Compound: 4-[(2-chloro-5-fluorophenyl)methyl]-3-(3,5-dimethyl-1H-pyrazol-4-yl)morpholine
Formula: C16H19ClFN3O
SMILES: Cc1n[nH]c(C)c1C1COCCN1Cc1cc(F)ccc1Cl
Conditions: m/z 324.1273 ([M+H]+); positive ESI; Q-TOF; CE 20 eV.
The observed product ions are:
x=324.128 y=100
x=228.060 y=5
x=186.049 y=75
x=143.007 y=12
x=139.087 y=10
x=123.092 y=32
x=97.077 y=3
